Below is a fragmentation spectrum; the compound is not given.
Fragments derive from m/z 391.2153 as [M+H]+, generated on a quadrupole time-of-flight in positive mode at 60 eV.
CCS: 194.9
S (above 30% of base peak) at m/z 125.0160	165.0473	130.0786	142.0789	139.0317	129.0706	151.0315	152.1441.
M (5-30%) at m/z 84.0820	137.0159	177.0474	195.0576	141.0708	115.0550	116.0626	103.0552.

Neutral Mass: 390.2074
Precursor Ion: C22H32ClN2O2+
Fragments: 165.0473 C10H10Cl+, 142.0789 C11H10+, 139.0317 C8H8Cl+, 130.0786 C10H10+, 125.0160 C7H6Cl+
Formula: C22H31ClN2O2
Rdbe: 8
Smiles: O=C(NC1CCN(C2CCCC2)CC1)C1(c2cccc(Cl)c2)CCOCC1
